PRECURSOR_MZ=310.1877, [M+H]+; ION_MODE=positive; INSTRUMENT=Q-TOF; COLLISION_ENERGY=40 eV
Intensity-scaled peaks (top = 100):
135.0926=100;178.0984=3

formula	C14H23N5O3
smiles	CCOC(=O)NCCNC(=O)NCc1cn2c(n1)CCCC2
